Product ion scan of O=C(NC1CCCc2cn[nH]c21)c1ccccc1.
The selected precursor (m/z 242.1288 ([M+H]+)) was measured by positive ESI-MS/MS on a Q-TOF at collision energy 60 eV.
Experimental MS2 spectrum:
mz: 77.0389 | rel: 69
mz: 78.0342 | rel: 4
mz: 79.0427 | rel: 2
mz: 79.0547 | rel: 2
mz: 80.0497 | rel: 30
mz: 81.0448 | rel: 37
mz: 81.0564 | rel: 20
mz: 92.0499 | rel: 4
mz: 93.0451 | rel: 3
mz: 93.0580 | rel: 21
mz: 94.0655 | rel: 100
mz: 95.0605 | rel: 3
mz: 104.0497 | rel: 15
mz: 105.0334 | rel: 4
mz: 105.0451 | rel: 15
mz: 106.0528 | rel: 18
mz: 119.0612 | rel: 8
mz: 121.0762 | rel: 83
